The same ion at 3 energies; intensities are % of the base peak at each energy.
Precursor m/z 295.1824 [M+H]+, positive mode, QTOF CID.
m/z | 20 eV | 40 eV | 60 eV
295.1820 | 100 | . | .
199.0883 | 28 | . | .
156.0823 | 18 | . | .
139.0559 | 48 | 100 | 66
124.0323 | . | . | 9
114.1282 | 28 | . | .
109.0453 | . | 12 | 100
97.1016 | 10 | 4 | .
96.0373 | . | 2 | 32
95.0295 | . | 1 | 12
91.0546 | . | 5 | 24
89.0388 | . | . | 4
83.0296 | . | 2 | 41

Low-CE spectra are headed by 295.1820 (C16H24FN2O2+); high-CE spectra are headed by 109.0453 (C7H6F+).
1. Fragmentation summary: 199.0883 C9H12FN2O2+; 156.0823 C8H11FNO+; 139.0559 C8H8FO+; 114.1282 C7H16N+; 109.0453 C7H6F+; 96.0373 C6H5F+; 95.0295 C6H4F+; 91.0546 C7H7+
2. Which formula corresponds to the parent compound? C16H23FN2O2
3. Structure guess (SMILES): COc1cc(F)cc(CNC(=O)NC2CCCC(C)C2)c1
